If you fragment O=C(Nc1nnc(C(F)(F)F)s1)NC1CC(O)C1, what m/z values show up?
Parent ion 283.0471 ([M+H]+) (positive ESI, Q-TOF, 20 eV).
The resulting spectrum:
30-100% | 170.0007
5-30% | 195.9798 [C4HF3N3OS+]
0-5% | 88.0765 [C4H10NO+]
